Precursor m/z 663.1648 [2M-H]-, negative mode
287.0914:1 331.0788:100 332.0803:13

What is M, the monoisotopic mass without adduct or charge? 332.0864. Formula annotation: C13H20N2O4S2. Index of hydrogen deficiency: 5. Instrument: Bruker timsTOF Pro 2. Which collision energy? 20 eV. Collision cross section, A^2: 249.9.
